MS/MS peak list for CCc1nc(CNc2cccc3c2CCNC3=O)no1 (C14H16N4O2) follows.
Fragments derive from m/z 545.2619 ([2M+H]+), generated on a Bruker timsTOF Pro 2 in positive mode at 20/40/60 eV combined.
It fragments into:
132.081 : 6 C9H10N+
157.076 : 3 C10H9N2+
175.087 : 44 C10H11N2O+
200.083 : 4 C11H10N3O+
217.109 : 10 C11H13N4O+
273.135 : 100 C14H17N4O2+
Collision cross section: 222.3
